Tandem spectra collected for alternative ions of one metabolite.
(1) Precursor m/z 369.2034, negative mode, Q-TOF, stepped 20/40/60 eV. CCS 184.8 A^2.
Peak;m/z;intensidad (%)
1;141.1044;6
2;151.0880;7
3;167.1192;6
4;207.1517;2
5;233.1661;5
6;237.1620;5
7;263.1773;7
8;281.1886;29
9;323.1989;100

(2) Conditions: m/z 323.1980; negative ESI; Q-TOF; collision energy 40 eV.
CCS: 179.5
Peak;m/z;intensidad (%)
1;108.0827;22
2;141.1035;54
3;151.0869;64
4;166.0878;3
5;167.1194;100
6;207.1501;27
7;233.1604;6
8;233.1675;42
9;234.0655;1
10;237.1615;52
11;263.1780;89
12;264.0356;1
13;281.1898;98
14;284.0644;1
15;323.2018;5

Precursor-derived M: 324.2052 from 369.2034 as [M+HCOO]-; 324.2053 from 323.1980 as [M-H]-.
What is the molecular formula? C17H28N2O4
Q: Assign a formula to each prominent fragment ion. from the [M+HCOO]- precursor, 323.1989 C17H27N2O4-; 281.1886 C15H25N2O3-; 263.1773 C15H23N2O2-; 167.1192 C9H15N2O-; 151.0880 C8H11N2O-
Molecular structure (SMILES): CC(=O)NC1(C(=O)NC2CC(O)C23CCOCC3)CCCCC1
